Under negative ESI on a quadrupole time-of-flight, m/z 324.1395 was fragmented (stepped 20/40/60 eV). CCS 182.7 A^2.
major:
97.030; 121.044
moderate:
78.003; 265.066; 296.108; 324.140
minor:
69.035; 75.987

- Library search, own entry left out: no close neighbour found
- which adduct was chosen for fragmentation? [M-H]-
- Deduce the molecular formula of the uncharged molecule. C15H23N3O3S
- Major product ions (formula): 121.044 C3H9N2OS-, 97.030 C5H5O2-, 78.003 CH4NOS-
- Seeing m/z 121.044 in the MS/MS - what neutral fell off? C12H13NO2
- Molecular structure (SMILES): CN(C)S(C)(=O)=NCc1ccc(NC(=O)C2(O)CCC2)cc1
